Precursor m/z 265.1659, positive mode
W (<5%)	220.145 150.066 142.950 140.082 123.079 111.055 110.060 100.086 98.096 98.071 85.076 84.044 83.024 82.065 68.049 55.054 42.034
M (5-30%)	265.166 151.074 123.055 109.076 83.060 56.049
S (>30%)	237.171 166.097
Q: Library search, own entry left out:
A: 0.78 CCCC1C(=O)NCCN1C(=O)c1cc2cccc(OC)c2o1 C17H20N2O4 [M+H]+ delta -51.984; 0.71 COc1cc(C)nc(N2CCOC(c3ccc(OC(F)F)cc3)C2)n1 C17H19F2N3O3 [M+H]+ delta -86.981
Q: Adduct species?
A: [M+H]+
Q: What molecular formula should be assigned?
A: C13H20N4O2
Q: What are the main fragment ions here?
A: 237.171 C12H21N4O+; 166.097 C8H12N3O+; 109.076 C6H9N2+
Q: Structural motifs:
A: lactam, methoxy, piperazine, pyrimidine
Q: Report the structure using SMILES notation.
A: C1(=O)NCCN(c2nc(C)cc(OC)n2)C1CCC
Q: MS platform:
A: Orbitrap ID-X
Q: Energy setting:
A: merged NCE 20/30/60
